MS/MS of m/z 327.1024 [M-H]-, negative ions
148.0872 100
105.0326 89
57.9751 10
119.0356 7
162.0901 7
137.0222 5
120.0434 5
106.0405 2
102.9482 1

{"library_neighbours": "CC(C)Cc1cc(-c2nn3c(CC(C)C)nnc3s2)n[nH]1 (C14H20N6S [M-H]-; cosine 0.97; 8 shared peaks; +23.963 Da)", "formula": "C15H16N6OS", "smiles": "n1nc2sc(-c3cc(CC(C)C)[nH]n3)nn2c1-c1ccoc1C", "instrument": "Orbitrap ID-X", "collision_energy": "NCE 60%"}
